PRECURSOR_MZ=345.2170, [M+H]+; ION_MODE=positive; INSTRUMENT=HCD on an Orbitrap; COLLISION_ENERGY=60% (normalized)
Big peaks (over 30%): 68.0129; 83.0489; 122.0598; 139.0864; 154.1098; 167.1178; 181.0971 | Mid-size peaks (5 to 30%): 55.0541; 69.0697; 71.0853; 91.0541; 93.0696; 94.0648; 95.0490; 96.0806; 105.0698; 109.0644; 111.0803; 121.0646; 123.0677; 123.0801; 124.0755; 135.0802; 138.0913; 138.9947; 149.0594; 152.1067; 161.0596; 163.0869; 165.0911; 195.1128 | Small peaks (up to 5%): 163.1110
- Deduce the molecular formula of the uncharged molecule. C20H28N2O3
- Output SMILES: Cc1ccc(C(C)C)c(OCC(=O)NN=C2CC(=O)CC(C)(C)C2)c1
- Which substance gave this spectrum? N'-[(1Z)-3,3-dimethyl-5-oxocyclohexylidene]-2-[5-methyl-2-(propan-2-yl)phenoxy]acetohydrazide
